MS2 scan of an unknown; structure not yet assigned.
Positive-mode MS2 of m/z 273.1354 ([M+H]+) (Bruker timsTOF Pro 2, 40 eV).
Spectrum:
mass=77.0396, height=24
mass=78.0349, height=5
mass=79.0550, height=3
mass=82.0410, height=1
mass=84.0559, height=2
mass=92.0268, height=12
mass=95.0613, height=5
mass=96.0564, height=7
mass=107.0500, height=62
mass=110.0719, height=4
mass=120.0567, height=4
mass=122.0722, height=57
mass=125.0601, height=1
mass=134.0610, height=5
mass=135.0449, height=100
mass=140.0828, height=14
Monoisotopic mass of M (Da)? 272.1273
Report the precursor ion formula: C14H17N4O2+
Which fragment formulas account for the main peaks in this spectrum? 135.0449 C8H7O2+; 122.0722 C6H8N3+; 107.0500 C7H7O+; 96.0564 C4H6N3+; 77.0396 C6H5+
Annotate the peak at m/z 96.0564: C4H6N3+
Loss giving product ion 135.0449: C6H10N4
Which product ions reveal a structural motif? 135.0449 = methylenedioxybenzyl or methoxybenzoyl; 77.0396 = phenyl
Candidate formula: C14H16N4O2
Sum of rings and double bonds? 9
Groups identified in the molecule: amide; methoxy; benzene ring
Enter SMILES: C1CC(NC(=O)c2cccc(OC)c2)Cn2ncnc21
